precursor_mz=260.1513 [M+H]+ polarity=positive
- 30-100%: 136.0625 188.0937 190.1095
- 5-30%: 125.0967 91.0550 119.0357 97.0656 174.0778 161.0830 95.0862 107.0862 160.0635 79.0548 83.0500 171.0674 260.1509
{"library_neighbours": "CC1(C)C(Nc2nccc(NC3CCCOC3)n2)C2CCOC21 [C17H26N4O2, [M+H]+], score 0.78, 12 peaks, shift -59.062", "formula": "C13H17N5O", "fragments": "190.1095 C9H12N5+; 188.0937 C9H10N5+; 136.0625 C5H6N5+; 125.0967 C8H13O+; 91.0550 C7H7+", "smiles": "CC1(C)C(Nc2ncnc3[nH]ncc23)C2CCOC21", "instrument": "Bruker timsTOF Pro 2", "collision_energy": "40 eV", "ccs": "160.0"}
